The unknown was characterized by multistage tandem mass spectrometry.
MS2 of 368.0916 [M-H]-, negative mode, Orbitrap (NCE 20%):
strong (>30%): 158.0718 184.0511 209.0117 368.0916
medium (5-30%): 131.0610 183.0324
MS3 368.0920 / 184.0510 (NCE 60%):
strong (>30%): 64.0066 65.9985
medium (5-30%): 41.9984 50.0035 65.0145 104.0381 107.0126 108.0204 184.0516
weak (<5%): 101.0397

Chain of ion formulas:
C18H15ClN5O2-, minus C8H9ClN2O gives C10H6N3O-
Formula	C18H16ClN5O2
Smiles	CC(=O)Nc1cc(NC(=O)Cc2cnn(-c3ccccc3)n2)ccc1Cl
